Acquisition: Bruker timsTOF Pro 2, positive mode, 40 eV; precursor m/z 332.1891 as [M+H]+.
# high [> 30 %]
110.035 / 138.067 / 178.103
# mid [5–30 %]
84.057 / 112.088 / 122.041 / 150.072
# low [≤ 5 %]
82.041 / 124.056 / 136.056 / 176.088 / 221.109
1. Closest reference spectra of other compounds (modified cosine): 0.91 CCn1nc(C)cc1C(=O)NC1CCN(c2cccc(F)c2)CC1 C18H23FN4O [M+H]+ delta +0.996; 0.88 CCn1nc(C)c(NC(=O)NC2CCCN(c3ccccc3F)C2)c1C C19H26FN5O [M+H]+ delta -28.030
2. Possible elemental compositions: C17H22FN5O (+3.0 ppm), C13H28ClF2N3O2 (-6.0 ppm), C20H21N5 (+6.4 ppm), C12H22F5N5 (+6.9 ppm), C14H28F3NO2S (+7.7 ppm); 23 CHNOPSFCl formulas within 10 ppm
3. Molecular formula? C17H22FN5O
4. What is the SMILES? CCn1nccc1NC(=O)NC1CCCN(c2ccccc2F)C1
